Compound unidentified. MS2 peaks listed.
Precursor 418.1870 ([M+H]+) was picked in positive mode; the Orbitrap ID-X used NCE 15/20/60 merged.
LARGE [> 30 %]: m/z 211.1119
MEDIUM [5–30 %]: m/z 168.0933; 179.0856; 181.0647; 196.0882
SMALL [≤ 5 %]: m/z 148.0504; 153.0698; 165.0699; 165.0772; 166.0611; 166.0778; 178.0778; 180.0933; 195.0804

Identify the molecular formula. C23H23N5O3
Which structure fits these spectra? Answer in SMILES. o1cccc1-c1n[nH]c(CNC(=O)NC(c2ccc(C)cc2)c2ccc(OC)cc2)n1
